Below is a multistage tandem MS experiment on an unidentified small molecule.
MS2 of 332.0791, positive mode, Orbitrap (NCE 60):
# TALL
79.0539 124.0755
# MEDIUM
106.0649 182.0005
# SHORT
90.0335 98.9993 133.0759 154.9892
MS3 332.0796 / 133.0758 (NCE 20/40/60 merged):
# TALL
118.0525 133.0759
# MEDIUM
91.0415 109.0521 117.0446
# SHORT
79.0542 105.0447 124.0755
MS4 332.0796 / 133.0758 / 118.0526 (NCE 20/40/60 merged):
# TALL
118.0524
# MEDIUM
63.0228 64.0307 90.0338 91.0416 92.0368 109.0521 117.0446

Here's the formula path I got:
C16H15ClN3O3+, minus C8H6ClNO3 gives C8H9N2+, minus CH3 gives C7H6N2+
Adduct: [M+H]+
Formula: C16H14ClN3O3
Smiles: CCc1ccc(C(=O)NN=Cc2cc3c(cc2Cl)OCO3)nc1
